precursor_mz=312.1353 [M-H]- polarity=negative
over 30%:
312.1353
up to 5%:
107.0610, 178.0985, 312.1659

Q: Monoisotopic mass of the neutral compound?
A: 313.1426
Q: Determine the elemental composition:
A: C17H19N3O3
Q: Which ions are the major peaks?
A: 178.0985 C9H12N3O-, 107.0610 C6H7N2-
Q: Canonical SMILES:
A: Cc1nc2c([nH]1)CC(C(=O)NCc1ccc3c(c1)OCO3)CC2
Q: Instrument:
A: Orbitrap ID-X
Q: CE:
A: 20% (normalized)
